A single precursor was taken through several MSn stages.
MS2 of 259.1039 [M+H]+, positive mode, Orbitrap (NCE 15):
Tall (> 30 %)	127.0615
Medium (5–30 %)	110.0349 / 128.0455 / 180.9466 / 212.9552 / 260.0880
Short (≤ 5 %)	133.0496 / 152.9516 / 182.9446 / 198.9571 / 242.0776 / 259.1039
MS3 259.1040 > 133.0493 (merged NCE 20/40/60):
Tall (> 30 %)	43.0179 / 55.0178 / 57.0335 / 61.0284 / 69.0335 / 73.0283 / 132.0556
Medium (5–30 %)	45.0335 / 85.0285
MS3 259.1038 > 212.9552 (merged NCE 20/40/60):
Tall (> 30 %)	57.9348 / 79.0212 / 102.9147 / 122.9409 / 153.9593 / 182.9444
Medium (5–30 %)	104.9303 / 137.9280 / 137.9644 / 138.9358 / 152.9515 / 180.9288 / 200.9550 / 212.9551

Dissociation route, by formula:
C9H15N4O5+ -(C4H6N4O)-> C5H9O4+
Formula	C9H14N4O5
Smiles	C1(CO)OC(n2cnc(C(N)=O)c2N)C(O)C1O
Name	Acadesine
